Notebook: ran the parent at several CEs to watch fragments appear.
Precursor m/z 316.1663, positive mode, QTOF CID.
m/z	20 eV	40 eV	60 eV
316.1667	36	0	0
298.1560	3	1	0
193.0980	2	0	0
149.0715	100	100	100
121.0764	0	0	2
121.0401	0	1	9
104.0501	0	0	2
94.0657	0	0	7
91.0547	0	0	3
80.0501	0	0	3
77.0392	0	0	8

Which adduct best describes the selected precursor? [M+H]+
What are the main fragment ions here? 149.0715 C8H9N2O+
Candidate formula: C17H21N3O3
Compound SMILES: Cc1cc(NC(=O)c2[nH]nc3c2CCCC3)ccc1OCCO
